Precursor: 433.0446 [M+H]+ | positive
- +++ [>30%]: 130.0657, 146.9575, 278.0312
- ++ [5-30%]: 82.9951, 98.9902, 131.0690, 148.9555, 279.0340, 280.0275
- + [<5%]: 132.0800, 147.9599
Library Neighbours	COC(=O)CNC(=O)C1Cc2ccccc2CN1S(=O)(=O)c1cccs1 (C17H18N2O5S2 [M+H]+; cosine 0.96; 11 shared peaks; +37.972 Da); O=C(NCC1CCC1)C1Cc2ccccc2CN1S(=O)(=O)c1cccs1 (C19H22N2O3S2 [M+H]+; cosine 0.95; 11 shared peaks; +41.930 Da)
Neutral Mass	432.0369
Formula	C20H17ClN2O3S2
Precursor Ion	C20H18ClN2O3S2+
Fragments	278.0312 C13H12NO2S2+, 146.9575 C4H3O2S2+, 132.0800 C9H10N+, 130.0657 C9H8N+, 82.9951 C4H3S+
Smiles	C1c2ccccc2CC(C(=O)Nc2ccccc2Cl)N1S(=O)(=O)c1cccs1
Instrument	Bruker timsTOF Pro 2
Collision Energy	20/40/60 eV combined
Ccs	189.6
